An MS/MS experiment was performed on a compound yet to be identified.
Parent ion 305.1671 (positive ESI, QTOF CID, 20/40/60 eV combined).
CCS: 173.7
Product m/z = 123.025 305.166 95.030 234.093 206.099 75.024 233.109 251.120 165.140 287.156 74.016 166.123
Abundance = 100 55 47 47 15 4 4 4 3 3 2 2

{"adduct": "[M+H]+", "neutral_mass": "304.1587", "formula": "C17H21FN2O2", "smiles": "O=C(NCC1CC1)C1CCCN(C(=O)c2cccc(F)c2)C1"}
